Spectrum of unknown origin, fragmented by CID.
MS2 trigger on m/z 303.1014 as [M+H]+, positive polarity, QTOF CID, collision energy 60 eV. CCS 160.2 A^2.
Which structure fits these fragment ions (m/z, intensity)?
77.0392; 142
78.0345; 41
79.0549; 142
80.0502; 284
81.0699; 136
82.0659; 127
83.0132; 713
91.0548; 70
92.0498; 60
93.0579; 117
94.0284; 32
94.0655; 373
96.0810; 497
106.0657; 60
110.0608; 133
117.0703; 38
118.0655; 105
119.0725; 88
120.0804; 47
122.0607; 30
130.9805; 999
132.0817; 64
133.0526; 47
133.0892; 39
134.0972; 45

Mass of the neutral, [M+H]+ basis: 303.1014 - 1.0073 = 302.0941 Da
Accurate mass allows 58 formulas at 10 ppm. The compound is C12H18N2O5S (+1.6 ppm, 5 rings plus double bonds).
My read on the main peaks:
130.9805 C4H3O3S+, loss of C8H16N2O2
96.0810 C6H10N+, loss of C6H9NO5S
94.0655 C6H8N+, loss of C6H11NO5S
83.0132 C4H3O2+, loss of C8H16N2O3S
80.0502 C5H6N+, loss of C7H13NO5S
Portions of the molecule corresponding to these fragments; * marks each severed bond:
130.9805 *S(=O)(=O)c1ccco1
Final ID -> CNC(=O)CC1(O)CCCN(S(=O)(=O)c2ccco2)C1 | C12H18N2O5S
Stereo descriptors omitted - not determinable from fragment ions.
